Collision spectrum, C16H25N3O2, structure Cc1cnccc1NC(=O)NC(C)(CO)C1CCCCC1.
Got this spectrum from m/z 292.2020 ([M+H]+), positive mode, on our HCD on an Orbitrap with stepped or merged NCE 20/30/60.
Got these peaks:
# dominant
109.0758
# intermediate
135.0551	158.1540	152.0817	292.2029
# minor
82.0648
